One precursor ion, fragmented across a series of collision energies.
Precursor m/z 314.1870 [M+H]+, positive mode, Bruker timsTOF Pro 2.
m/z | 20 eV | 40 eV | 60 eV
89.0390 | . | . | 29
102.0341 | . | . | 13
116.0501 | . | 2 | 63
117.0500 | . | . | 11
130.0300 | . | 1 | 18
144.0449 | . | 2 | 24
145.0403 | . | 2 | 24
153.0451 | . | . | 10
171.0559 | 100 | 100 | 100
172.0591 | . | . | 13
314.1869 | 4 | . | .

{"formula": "C18H23N3O2", "smiles": "CC1(C)CCCC(CNC(=O)c2ccccc2-n2cccn2)O1"}
